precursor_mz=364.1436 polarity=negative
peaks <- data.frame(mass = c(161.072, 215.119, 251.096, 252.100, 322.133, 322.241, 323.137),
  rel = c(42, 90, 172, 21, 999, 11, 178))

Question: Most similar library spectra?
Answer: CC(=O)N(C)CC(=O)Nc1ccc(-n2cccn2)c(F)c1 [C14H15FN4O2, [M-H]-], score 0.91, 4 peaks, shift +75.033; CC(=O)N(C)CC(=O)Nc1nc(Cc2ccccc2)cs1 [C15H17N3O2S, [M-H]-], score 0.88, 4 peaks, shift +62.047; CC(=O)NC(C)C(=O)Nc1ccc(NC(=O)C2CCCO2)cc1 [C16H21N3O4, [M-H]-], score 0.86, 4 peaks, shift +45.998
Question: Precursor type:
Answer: [M-H]-
Question: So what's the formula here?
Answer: C18H24ClN3O3
Question: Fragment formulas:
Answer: 322.133 C16H21ClN3O2-; 251.096 C13H16ClN2O-; 215.119 C13H15N2O-
Question: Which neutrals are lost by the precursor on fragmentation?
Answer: C2H2O (ketene) to 322.133
Question: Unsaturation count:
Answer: 8
Question: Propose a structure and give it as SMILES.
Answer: CC(=O)N(C)CC(=O)Nc1ccc(Cl)c(C(=O)NC2CCCCC2)c1
Question: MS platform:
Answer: Bruker timsTOF Pro 2
Question: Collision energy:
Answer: 40 eV
Question: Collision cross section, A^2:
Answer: 196.8
